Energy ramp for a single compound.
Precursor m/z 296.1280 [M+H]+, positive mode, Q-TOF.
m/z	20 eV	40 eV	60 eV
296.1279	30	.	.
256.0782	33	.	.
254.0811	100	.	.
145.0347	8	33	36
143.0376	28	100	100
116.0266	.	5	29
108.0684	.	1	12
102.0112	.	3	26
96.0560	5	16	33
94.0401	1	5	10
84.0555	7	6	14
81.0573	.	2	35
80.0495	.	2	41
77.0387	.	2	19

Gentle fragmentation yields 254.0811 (C10H13ClN5O+) as the main ion, while stronger fragmentation makes 143.0376 (C6H8ClN2+) the main ion.
- Which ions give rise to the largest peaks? 254.0811 C10H13ClN5O+; 143.0376 C6H8ClN2+; 108.0684 C6H8N2+; 96.0560 C4H6N3+; 94.0401 C4H4N3+; 84.0555 C3H6N3+; 80.0495 C5H6N+
- Which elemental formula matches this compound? C13H18ClN5O
- Tentative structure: Cc1nn(CC(=O)Nc2ccnn2C(C)C)c(C)c1Cl
